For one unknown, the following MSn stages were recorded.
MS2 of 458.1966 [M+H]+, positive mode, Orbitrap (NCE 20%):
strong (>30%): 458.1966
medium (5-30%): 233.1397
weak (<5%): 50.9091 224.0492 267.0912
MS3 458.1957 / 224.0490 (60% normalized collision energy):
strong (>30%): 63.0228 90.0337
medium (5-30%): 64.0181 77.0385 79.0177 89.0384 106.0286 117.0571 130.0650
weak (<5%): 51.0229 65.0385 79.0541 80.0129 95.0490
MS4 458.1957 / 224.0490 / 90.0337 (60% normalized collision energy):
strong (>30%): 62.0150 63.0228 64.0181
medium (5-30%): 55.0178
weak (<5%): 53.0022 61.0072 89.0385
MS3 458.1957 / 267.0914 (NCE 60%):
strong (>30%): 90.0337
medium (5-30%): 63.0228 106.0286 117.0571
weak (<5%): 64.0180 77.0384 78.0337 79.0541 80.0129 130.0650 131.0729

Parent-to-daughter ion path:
C21H28N7O3S+, minus C12H18N4O gives C9H10N3O2S+, minus C3H6N2O2S gives C6H4N+
1. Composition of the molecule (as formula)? C21H27N7O3S
2. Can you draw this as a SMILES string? CC(C)n1nnc2cc(S(=O)(=O)N(C)CC(=O)N3CCN(c4ccccn4)CC3)ccc21
